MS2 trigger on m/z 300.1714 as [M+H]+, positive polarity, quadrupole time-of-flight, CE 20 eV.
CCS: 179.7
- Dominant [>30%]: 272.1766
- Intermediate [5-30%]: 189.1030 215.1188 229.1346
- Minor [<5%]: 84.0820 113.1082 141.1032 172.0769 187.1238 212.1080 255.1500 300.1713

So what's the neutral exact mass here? 299.1634. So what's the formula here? C17H21N3O2. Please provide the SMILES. CCC1C(=O)NCCN1Cc1cc(-c2ccc(C)cc2)no1. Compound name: 3-ethyl-4-{[3-(4-methylphenyl)-1,2-oxazol-5-yl]methyl}piperazin-2-one.
